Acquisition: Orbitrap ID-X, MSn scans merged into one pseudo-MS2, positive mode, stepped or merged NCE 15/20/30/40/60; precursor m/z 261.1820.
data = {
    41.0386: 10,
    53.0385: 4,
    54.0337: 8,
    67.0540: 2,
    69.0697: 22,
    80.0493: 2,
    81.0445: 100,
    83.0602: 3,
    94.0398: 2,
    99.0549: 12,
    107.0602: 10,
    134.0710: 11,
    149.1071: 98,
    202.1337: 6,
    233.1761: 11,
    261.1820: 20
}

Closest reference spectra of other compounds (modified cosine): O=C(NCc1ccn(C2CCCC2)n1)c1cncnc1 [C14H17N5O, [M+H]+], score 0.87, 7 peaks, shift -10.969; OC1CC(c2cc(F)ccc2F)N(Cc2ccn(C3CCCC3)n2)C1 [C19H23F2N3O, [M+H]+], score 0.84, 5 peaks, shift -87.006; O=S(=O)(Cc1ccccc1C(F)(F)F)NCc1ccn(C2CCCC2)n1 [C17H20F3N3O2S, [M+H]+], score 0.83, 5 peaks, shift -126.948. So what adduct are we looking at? [M+H]+. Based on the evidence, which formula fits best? C13H20N6. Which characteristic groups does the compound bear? secondary amine; pyrazole. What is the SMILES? CNCc1cn(Cc2ccn(C3CCCC3)n2)nn1.
